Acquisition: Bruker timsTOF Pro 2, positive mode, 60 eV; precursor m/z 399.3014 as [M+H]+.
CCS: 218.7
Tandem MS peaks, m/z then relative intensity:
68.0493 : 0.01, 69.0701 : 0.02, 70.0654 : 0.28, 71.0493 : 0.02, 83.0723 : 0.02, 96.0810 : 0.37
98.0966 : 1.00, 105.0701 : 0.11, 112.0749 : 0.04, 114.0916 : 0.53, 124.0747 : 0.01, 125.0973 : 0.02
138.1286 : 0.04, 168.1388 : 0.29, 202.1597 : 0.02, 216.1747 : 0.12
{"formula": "C25H38N2O2", "smiles": "C1CN(C(=O)CN2CCC(OC3CCC3)CC2)CCC1CCc1ccc(C)cc1"}
